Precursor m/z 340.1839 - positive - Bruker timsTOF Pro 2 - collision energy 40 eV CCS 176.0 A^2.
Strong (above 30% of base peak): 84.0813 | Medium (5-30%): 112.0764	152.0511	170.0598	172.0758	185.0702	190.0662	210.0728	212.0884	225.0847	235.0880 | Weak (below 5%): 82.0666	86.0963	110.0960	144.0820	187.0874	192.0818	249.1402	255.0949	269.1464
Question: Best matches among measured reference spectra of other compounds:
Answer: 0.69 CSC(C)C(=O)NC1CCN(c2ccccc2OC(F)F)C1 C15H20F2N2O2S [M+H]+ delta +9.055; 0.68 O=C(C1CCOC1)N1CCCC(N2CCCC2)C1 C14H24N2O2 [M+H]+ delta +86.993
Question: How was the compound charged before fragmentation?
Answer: [M+H]+
Question: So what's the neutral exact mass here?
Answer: 339.1758
Question: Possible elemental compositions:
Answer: C14H24F3N3O3 (-1.0 ppm), C17H23F2N3O2 (+2.3 ppm), C14H27F2N3O2S (-7.6 ppm), C22H23F2N (-9.5 ppm); 31 CHNOPSFCl formulas within 10 ppm
Question: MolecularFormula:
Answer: C17H23F2N3O2
Question: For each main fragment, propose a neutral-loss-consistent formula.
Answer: 212.0884 C11H12F2NO+; 210.0728 C11H10F2NO+; 185.0702 C11H9N2O+; 172.0758 C11H10NO+; 170.0598 C11H8NO+; 152.0511 C8H7FNO+; 112.0764 C6H10NO+; 84.0813 C5H10N+
Question: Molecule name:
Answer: 2-[cyclopropyl(methyl)amino]-N-{1-[2-(difluoromethoxy)phenyl]pyrrolidin-3-yl}acetamide
Question: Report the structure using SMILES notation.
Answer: CN(CC(=O)NC1CCN(c2ccccc2OC(F)F)C1)C1CC1
